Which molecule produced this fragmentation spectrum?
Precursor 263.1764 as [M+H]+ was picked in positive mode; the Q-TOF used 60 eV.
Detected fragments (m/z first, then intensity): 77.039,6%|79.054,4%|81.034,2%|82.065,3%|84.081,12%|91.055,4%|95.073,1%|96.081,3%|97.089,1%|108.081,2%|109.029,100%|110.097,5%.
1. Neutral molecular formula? C15H22N2O2
2. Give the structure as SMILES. Cc1ccoc1C(=O)N1CCCC1C1CCCN1C
3. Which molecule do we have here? 1-methyl-1'-(3-methylfuran-2-carbonyl)-2,2'-bipyrrolidine
